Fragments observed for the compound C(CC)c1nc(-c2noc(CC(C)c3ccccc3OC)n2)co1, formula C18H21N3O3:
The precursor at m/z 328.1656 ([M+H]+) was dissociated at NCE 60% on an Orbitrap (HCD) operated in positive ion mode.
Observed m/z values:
mz,intensity
79.054,22
91.054,2
95.049,6
103.054,16
105.070,93
120.057,10
121.065,2
135.080,100
